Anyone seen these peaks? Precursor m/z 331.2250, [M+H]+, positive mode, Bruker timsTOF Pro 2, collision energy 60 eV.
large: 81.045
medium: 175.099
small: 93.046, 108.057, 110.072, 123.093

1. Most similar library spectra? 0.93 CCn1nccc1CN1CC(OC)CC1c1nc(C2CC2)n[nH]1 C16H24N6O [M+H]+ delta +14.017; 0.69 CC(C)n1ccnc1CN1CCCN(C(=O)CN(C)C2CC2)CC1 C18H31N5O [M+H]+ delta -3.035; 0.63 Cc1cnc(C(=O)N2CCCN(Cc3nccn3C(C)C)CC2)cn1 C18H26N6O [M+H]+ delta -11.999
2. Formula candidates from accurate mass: C14H27FN6O2 (-0.7 ppm), C19H29F3O (+2.0 ppm), C17H26N6O (+2.8 ppm), C16H31ClN4O (-2.8 ppm); 17 CHNOPSFCl formulas within 10 ppm
3. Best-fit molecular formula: C17H26N6O
4. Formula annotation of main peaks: 175.099 C9H11N4+, 81.045 C4H5N2+
5. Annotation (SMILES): COC1CC(c2nc(C3CC3)n[nH]2)N(Cc2ccnn2C(C)C)C1
